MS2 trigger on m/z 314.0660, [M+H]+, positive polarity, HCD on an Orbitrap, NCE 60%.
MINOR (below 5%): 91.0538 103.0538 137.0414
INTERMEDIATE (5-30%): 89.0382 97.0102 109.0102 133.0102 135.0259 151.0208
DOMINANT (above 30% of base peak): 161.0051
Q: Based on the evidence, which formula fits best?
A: C17H15NOS2
Q: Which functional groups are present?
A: amide; benzene ring; thiophene
Q: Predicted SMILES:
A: O=C(NCC1(c2ccsc2)CC1)c1cc2ccccc2s1
